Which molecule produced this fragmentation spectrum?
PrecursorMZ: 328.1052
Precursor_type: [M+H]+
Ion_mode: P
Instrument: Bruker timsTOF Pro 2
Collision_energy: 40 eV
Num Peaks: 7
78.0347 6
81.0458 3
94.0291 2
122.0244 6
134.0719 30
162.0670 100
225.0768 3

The [M+H]+ assignment implies a neutral mass of 328.1052 - 1.0073 = 327.0979 Da.
Of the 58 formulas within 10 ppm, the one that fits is C15H13N5O4 (+3.6 ppm, RDBE 12).
Fragment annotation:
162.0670 C8H8N3O+, loss of C7H6N2O3
134.0719 C7H8N3+, loss of C8H6N2O4
122.0244 C6H4NO2+, loss of C9H10N4O2
81.0458 C4H5N2+, loss of C11H9N3O4
78.0347 C5H4N+, loss of C10H10N4O4
Fragmentation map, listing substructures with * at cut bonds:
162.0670 *CCc1nnc(-c2ccco2)[nH]1
122.0244 *c1cccc(C(=O)O)n1
78.0347 *c1cccc(*)n1
This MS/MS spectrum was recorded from [nH]1c(CCNC(=O)c2cccc(C(=O)O)n2)nnc1-c1ccco1, which has the formula C15H13N5O4.
